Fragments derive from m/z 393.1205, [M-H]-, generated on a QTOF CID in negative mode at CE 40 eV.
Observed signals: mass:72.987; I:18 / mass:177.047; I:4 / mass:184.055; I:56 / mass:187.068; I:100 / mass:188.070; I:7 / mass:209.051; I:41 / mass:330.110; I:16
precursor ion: C18H19F2N4O2S-
formula: C18H20F2N4O2S
rdbe: 10
smiles: C1COCCC1c1nnc(NC(=O)NC2(c3c(F)cccc3F)CCC2)s1
